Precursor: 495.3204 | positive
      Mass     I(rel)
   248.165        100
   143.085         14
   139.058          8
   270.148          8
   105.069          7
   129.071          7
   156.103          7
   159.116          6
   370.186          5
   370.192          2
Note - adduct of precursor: [2M+H]+. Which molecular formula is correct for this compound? C15H21NO2. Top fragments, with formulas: 248.165 C15H22NO2+, 159.116 C12H15+, 156.103 C8H14NO2+, 143.085 C11H11+, 129.071 C10H9+, 105.069 C8H9+. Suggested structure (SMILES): O1CCC(CNC(C)=O)(c2ccccc2C)CC1. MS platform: Bruker timsTOF Pro 2. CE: stepped 20/40/60 eV. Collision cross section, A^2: 224.4.
